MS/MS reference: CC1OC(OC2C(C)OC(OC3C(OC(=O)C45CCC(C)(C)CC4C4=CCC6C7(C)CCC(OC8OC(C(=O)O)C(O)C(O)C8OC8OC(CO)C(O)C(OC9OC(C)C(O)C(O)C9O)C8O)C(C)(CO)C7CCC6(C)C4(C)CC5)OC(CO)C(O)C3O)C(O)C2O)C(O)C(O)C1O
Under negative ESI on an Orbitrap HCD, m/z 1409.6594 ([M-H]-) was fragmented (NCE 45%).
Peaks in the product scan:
71.0136=41 [C3H3O2-];
85.0291=77 [C4H5O2-];
99.0084=55 [C4H3O3-];
101.0244=22 [C4H5O3-];
113.0242=100 [C5H5O3-]
